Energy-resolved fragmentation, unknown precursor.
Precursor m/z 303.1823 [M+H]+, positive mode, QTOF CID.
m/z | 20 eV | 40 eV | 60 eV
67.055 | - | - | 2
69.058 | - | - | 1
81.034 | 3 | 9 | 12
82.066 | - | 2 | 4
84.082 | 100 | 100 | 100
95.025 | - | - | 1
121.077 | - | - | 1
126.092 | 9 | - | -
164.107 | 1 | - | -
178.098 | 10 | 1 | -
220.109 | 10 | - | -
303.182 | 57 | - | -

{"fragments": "220.109 C11H14N3O2+, 178.098 C9H12N3O+, 84.082 C5H10N+, 81.034 C5H5O+", "formula": "C16H22N4O2", "smiles": "CCN(Cc1ccoc1)C(=O)c1ccn(C2CCCNC2)n1"}
